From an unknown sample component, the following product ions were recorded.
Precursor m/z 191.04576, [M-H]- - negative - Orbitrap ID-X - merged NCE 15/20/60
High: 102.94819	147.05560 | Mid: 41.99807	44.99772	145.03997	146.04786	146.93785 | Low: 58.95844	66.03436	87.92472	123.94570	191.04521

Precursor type [M-H]-; M(neutral) = 191.04576 + 1.0073 = 192.0530 Da.
Accurate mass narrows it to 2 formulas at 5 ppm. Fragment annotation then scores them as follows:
C7H10F2N2S -1.2 ppm, 1%
C9H8N2O3 -2.4 ppm, 71%
Unlike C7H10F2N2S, C9H8N2O3 can explain m/z 147.05560, namely as C8H7N2O-.
The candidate C9H8N2O3 wins on explained fragment intensity; error -2.4 ppm, RDBE 7.
Fragments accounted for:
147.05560 C8H7N2O-, loss of carbon dioxide (CO2)
146.04786 C8H6N2O-, loss of CHO2
145.03997 C8H5N2O-, loss of formic acid (or H2O + CO) (CH2O2)
44.99772 CHO2-, loss of C8H6N2O
41.99807 CNO-, loss of C8H7NO2; cyanate
Product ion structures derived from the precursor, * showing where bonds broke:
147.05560 *Cc1ccc2[nH]c(=O)[nH]c2c1
146.04786 *Cc1ccc2[nH]c(=O)[nH]c2c1
145.03997 *Cc1ccc2[nH]c(=O)[nH]c2c1
So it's O=C(O)Cc1ccc2[nH]c(=O)[nH]c2c1, which fits C9H8N2O3.
